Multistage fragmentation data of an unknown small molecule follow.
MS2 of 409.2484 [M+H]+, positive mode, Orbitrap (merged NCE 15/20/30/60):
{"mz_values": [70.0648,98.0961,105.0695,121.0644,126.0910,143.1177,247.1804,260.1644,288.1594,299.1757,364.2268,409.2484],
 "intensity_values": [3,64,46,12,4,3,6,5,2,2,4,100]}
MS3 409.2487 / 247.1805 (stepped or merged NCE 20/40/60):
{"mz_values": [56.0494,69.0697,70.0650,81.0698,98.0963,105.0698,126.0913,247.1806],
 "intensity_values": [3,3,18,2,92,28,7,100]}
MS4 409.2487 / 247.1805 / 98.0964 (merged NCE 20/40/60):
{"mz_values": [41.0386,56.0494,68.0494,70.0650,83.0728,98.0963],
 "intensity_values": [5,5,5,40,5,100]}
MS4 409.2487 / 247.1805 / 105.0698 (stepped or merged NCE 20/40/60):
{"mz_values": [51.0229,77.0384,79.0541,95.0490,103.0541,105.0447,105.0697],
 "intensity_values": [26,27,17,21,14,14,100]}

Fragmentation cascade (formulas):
C25H33N2O3+, minus C10H10O2 gives C15H23N2O+, minus C9H11NO gives C6H12N+
C25H33N2O3+, minus C10H10O2 gives C15H23N2O+, minus C7H14N2O gives C8H9+
- Candidate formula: C25H32N2O3
- Which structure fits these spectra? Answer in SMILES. COc1ccc(CCC(=O)N2CCCC(C)(C(=O)NCc3ccccc3C)C2)cc1
- Identify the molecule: 1-[3-(4-METHOXYPHENYL)PROPANOYL]-3-METHYL-N-[(2-METHYLPHENYL)METHYL]PIPERIDINE-3-CARBOXAMIDE
